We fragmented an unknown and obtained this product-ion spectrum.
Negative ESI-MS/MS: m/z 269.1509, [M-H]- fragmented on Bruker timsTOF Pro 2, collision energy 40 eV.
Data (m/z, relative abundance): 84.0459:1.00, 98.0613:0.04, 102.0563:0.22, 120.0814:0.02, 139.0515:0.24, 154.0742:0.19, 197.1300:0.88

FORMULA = C13H22N2O4
SMILES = CC(C)C(C(=O)N(C)CCC(=O)O)N1CCCC1=O
